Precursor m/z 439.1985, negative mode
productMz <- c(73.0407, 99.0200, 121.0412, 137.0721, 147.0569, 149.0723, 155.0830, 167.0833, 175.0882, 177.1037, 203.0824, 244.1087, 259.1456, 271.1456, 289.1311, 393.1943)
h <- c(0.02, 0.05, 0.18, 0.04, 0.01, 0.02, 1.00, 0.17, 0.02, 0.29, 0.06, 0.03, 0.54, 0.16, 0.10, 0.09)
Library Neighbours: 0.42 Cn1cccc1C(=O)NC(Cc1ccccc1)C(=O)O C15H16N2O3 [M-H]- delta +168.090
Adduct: [M+HCOO]-
Neutral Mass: 394.2005
Candidate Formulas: C22H26N4O3 (-0.5 ppm), C15H31F4N2O3P (-1.4 ppm), C17H35ClN4S2 (+2.9 ppm), C13H29F3N4O6 (-9.2 ppm); 74 CHNOPSFCl formulas within 10 ppm
Formula: C22H26N4O3
Precursor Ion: C23H27N4O5-
Fragments: 259.1456 C15H19N2O2-, 177.1037 C10H13N2O-, 167.0833 C8H11N2O2-, 155.0830 C7H11N2O2-, 121.0412 C6H5N2O-
Smiles: C1(C(=O)NCC(=O)NCCc2ccccc2)CCCN(C(=O)c2ccncc2)C1
Instrument: Bruker timsTOF Pro 2
Collision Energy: 40 eV
Ccs: 205.0
